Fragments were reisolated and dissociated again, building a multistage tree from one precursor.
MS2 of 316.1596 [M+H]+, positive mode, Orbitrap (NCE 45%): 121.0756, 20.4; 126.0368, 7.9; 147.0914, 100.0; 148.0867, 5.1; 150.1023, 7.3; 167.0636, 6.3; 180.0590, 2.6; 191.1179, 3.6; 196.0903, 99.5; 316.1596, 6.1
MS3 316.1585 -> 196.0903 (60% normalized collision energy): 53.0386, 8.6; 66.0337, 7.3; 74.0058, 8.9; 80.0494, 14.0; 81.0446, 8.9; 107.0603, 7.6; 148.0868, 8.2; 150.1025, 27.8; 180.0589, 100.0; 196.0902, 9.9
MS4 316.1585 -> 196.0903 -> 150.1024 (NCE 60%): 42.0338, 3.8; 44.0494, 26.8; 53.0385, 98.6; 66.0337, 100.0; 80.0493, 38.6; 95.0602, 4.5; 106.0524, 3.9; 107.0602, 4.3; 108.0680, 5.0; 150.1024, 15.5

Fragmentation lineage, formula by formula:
C16H22N5S+ -(C7H8N2)-> C9H14N3S+ -(CH2S)-> C8H12N3+
Formula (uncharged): C16H21N5S
Tentative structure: CSc1nc(C)c(C)c(N2CCN(c3ccccn3)CC2)n1
